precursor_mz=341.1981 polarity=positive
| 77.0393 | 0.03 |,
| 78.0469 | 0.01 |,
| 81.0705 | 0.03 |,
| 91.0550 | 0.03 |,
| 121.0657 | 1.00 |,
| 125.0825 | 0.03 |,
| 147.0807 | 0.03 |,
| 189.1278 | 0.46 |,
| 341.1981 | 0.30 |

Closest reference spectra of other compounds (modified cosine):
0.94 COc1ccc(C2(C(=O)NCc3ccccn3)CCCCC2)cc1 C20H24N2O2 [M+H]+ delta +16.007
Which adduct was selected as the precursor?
[M+H]+
Which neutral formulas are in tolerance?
C16H25FN4O3 (-0.7 ppm), C19H24N4O2 (+2.6 ppm), C16H28ClF3N2 (+4.4 ppm), C12H21FN10O (+7.2 ppm); 37 CHNOPSFCl formulas within 10 ppm
What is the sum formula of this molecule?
C19H24N4O2
Write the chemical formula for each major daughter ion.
189.1278 C13H17O+, 121.0657 C8H9O+, 91.0550 C7H7+
Please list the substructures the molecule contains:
amide, methoxy, benzene ring, pyrimidine
Give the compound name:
N-[(4-aminopyrimidin-2-yl)methyl]-1-(4-methoxyphenyl)cyclohexane-1-carboxamide
Annotated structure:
COc1ccc(C2(C(=O)NCc3nccc(N)n3)CCCCC2)cc1
Instrument:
Bruker timsTOF Pro 2
Which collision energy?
stepped 20/40/60 eV
Collision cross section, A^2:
189.1
